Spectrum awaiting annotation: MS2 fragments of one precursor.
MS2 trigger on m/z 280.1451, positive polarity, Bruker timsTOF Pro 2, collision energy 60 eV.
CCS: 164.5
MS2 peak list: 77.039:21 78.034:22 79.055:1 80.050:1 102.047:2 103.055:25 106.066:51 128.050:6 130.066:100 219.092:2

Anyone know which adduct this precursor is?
[M+H]+
Which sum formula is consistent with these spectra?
C17H17N3O
Which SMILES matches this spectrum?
CC(NC(=O)Cc1c[nH]c2ccccc12)c1ccccn1
